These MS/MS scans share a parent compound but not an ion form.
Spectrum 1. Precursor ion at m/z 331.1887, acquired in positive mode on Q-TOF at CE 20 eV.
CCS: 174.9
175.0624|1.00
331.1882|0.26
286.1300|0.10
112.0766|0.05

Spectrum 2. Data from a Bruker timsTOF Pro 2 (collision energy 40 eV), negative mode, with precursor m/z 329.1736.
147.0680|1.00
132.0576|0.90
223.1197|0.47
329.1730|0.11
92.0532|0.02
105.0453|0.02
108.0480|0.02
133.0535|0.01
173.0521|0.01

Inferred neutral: 330.1814 from 331.1887 as [M+H]+, 330.1809 from 329.1736 as [M-H]-
{"formula": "C16H22N6O2", "fragments": "from the [M+H]+ precursor, 286.1300 C14H16N5O2+; 175.0624 C8H7N4O+; 112.0766 C6H10NO+", "smiles": "Cc1ccn2c(NC(=O)C3CCN(C(=O)N(C)C)CC3)nnc2c1", "name": "N1,N1-dimethyl-N4-{7-methyl-[1,2,4]triazolo[4,3-a]pyridin-3-yl}piperidine-1,4-dicarboxamide"}
